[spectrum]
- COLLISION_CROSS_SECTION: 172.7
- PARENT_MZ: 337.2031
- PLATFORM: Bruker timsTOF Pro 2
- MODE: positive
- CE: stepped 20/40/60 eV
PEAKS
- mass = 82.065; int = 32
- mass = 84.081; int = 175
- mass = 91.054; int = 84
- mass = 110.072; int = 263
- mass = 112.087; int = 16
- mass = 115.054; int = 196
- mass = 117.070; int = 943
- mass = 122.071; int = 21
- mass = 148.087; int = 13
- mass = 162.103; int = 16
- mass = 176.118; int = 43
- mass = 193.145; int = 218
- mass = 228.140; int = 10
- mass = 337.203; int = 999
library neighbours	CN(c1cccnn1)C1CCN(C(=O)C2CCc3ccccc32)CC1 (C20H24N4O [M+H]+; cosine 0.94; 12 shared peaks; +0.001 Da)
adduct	[M+H]+
formula	C20H24N4O
smiles	Cc1ccc(NC2CCN(C(=O)C3CCc4ccccc43)CC2)nn1
